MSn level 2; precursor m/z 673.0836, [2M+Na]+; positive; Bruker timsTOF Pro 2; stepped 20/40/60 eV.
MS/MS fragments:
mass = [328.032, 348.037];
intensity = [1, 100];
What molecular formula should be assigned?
C14H7F4N3O2
What's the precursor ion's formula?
C28H14F8N6NaO4+
Count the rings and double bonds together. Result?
11
